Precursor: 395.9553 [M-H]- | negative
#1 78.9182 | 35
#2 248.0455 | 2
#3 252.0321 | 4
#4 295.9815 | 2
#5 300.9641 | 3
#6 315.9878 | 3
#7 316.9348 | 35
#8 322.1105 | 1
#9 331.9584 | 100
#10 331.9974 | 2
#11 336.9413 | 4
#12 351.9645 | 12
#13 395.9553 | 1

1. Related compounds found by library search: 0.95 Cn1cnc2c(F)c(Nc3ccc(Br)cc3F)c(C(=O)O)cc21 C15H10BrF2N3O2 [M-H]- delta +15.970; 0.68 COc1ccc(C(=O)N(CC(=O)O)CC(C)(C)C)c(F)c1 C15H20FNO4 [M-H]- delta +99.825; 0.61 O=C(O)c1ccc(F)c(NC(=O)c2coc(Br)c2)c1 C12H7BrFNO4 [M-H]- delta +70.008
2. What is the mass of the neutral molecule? 396.9629
3. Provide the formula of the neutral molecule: C15H10BrClFN3O2
4. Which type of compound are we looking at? Benzoic acids and derivatives
5. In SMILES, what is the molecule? Cn1cnc2c(F)c(Nc3ccc(Br)cc3Cl)c(C(=O)O)cc21
6. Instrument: Orbitrap ID-X
7. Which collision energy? 30% (normalized)
